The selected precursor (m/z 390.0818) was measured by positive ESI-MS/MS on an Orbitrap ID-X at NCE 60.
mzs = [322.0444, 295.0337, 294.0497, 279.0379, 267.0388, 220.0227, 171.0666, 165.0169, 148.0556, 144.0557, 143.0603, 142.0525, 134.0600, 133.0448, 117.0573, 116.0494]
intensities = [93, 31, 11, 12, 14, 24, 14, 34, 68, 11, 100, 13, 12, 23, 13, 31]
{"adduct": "[M+H]+", "neutral_mass": "389.0747", "precursor_ion": "C20H13FN5OS+", "fragments": "322.0444 C17H9FN3OS+; 294.0497 C16H9FN3S+; 144.0557 C8H6N3+", "formula": "C20H12FN5OS", "groups": "benzene ring, pyridine, thiophene, pyrazole, pyrimidine, aryl fluoride", "smiles": "O=c1[nH]c(-c2ccnc(-n3cccn3)c2)nc2cc(-c3ccc(F)cc3)sc12", "name": "6-(4-fluorophenyl)-2-[2-(1H-pyrazol-1-yl)pyridin-4-yl]-3H,4H-thieno[3,2-d]pyrimidin-4-one"}
